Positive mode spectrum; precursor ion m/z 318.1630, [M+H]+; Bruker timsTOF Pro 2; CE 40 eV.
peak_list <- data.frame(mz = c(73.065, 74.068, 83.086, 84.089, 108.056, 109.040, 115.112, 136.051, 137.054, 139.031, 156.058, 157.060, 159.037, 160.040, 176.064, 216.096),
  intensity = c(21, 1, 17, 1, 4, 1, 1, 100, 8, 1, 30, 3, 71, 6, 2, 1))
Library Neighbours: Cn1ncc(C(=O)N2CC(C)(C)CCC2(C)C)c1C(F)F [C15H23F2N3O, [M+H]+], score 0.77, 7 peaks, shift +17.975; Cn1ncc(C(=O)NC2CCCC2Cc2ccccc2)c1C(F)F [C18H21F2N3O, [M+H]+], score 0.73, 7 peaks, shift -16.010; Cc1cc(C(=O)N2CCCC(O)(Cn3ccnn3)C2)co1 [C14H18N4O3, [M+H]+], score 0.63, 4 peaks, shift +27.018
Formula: C14H21F2N3O3
Fragments: 159.037 C6H5F2N2O+; 108.056 C5H6N3+; 83.086 C6H11+; 73.065 C4H9O+
Smiles: COC(=O)C(C)(C)C(C)(C)NC(=O)c1cnn(C)c1C(F)F
